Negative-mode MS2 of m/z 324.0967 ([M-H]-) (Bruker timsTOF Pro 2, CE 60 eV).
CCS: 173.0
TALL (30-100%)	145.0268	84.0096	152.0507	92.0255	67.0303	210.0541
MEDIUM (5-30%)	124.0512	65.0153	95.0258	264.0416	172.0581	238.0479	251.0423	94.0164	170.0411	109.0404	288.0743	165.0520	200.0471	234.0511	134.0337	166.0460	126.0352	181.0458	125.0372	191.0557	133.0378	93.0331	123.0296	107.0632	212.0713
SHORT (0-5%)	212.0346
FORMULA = C15H14F3N3O2
SMILES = c1cc(C(F)(F)F)ccc1C1CC(O)CN1C(=O)c1cc[nH]n1
